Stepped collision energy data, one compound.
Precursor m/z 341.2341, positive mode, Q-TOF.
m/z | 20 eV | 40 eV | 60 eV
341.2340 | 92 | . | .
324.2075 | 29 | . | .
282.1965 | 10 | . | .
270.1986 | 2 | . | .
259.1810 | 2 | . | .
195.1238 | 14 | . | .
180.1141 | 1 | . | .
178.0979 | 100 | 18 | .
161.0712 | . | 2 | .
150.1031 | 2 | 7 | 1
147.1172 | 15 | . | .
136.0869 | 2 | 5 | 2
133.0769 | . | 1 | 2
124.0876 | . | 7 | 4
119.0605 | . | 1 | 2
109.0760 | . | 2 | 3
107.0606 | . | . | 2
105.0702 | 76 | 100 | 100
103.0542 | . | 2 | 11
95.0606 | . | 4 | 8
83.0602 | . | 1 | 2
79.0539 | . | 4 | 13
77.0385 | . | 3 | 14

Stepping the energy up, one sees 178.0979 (C9H12N3O+) lose its lead to 105.0702 (C8H9+).
- Ion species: [M+H]+
- Top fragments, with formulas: 324.2075 C20H26N3O+, 195.1238 C9H15N4O+, 178.0979 C9H12N3O+, 147.1172 C11H15+, 105.0702 C8H9+, 103.0542 C8H7+, 79.0539 C6H7+, 77.0385 C6H5+
- Neutral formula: C20H28N4O
- Elucidated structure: CCC(Cc1ccc(C)cc1)NC1CCC(=O)NC1c1cnn(C)c1
- Any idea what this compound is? (5R,6S)-6-(1-methyl-1H-pyrazol-4-yl)-5-{[1-(4-methylphenyl)butan-2-yl]amino}piperidin-2-one
